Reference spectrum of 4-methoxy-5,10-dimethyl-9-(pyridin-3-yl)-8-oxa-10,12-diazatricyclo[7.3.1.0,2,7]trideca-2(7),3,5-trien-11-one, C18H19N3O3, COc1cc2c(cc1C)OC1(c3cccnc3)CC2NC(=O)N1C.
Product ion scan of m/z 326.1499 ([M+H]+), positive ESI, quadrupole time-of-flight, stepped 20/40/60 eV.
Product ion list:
intense (over 30%): 326.1522 [C18H20N3O3+] | moderate (5 to 30%): 254.1178 [C16H16NO2+], 204.1025 [C12H14NO2+], 192.0666 [C10H10NO3+], 135.0925 [C8H11N2+], 119.0612 [C7H7N2+], 104.0501 [C7H6N+] | faint (up to 5%): 252.1038 [C16H14NO2+]
Collision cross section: 183.0
